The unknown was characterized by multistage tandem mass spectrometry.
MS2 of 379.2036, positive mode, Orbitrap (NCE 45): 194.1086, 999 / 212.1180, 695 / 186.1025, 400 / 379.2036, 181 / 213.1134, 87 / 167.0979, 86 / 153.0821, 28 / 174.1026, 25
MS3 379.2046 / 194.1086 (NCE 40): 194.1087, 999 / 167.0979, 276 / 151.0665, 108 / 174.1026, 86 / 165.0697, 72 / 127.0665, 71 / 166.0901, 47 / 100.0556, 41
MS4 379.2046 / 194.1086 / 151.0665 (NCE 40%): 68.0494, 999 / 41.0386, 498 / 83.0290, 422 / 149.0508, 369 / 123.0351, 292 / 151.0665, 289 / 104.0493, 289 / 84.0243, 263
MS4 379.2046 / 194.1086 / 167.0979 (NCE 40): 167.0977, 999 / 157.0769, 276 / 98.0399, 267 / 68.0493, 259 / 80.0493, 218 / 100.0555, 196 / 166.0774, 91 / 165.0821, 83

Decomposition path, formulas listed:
C21H24FN6+, minus C11H11N3 gives C10H13FN3+, minus C2H5N gives C8H8FN2+
C21H24FN6+, minus C11H11N3 gives C10H13FN3+, minus CHN gives C9H12FN2+
- Which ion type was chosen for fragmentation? [M+H]+
- Based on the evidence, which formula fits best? C21H23FN6
- Report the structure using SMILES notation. Cc1nc(C2CC2)nc(N2CCN(c3nc4c(cc3C#N)CCC4)CC2)c1F
